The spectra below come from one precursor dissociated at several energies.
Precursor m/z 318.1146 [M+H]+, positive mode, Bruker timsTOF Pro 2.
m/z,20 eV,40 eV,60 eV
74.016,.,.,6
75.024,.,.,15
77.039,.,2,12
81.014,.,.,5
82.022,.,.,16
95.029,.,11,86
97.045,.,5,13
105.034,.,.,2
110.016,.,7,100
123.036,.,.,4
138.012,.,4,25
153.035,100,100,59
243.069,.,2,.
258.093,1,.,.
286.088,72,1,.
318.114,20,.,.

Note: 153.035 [C8H6FO2+] is the top peak at low CE, replaced by 110.016 [C6H3FO+] once the energy is high.
What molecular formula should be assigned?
C17H16FNO4
Best-matching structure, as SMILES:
COC(=O)c1cc(C)cc(NC(=O)c2cc(F)ccc2OC)c1
Which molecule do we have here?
methyl 3-(5-fluoro-2-methoxybenzamido)-5-methylbenzoate
